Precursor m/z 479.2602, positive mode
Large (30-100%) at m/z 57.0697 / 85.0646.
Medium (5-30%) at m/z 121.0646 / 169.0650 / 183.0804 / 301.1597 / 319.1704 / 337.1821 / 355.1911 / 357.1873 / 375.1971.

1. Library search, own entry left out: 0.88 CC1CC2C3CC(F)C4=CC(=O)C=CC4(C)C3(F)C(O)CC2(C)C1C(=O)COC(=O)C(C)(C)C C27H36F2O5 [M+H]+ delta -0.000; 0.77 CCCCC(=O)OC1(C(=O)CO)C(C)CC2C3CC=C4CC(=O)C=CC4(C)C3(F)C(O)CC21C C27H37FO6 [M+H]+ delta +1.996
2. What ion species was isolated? [M+H]+
3. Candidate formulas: C27H36F2O5 (-0.3 ppm), C22H36F6O4 (+2.4 ppm), C23H38N6OS2 (-4.0 ppm); 85 CHNOPSFCl formulas within 5 ppm
4. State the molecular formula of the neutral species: C27H36F2O5
5. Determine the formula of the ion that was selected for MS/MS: C27H37F2O5+
6. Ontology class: Lipids and lipid-like molecules > Steroids and steroid derivatives > Pregnane steroids
7. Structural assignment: CCCCC(=O)OCC(=O)C1C(C)CC2C3CC(F)C4=CC(=O)C=CC4(C)C3(F)C(O)CC21C
8. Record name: diflucortolone valerate
9. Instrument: Orbitrap ID-X
10. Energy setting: NCE 15
